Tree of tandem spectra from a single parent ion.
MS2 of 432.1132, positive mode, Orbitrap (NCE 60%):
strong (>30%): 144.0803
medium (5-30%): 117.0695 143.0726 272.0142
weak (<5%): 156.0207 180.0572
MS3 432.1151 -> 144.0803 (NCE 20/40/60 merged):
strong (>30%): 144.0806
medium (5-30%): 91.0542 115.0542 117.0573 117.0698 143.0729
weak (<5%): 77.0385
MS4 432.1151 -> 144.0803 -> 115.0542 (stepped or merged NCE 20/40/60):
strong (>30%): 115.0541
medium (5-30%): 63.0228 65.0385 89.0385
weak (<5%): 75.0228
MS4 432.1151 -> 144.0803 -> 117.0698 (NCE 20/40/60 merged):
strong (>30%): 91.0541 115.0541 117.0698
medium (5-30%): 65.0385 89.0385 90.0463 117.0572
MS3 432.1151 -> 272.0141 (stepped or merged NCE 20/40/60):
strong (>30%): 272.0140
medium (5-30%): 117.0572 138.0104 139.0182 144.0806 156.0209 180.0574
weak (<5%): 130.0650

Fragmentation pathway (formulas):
C21H23ClN3O3S+ -(C11H13ClN2O3S)-> C10H10N+ -(CH3N)-> C9H7+
C21H23ClN3O3S+ -(C11H13ClN2O3S)-> C10H10N+ -(CHN)-> C9H9+
C21H23ClN3O3S+ -(C10H12N2)-> C11H11ClNO3S+
Ion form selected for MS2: [M+H]+
Which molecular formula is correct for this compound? C21H22ClN3O3S
Compound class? Sulfanilides
Identify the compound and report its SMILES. O=C(NCCc1c[nH]c2ccccc12)c1ccc(Cl)c(N2CCCCS2(=O)=O)c1
